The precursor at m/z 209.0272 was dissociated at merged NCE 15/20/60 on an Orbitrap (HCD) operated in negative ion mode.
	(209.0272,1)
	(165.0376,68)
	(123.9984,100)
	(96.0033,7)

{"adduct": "[M-H]-", "formula": "C10H10O3S", "groups": "carboxylic acid; thioether; benzene ring", "smiles": "O=C(O)CC1CSc2ccccc2O1"}
